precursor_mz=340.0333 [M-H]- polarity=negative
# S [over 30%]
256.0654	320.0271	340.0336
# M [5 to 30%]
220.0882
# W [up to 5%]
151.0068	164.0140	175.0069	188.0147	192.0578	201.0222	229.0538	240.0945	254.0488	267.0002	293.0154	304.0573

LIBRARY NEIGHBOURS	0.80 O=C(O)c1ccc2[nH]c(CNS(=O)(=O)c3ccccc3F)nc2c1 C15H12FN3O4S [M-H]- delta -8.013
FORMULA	C14H13ClFN3O2S
FRAGMENTS	320.0271 C14H11ClN3O2S-; 304.0573 C14H11FN3O2S-
GROUPS	sulfonamide; benzene ring; aryl fluoride; aryl chloride
SMILES	c1(S(=O)(=O)Nc2cnc3c(n2)CCCC3)c(F)cccc1Cl
INSTRUMENT	Bruker timsTOF Pro 2
COLLISION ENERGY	stepped 20/40/60 eV
CCS	171.2
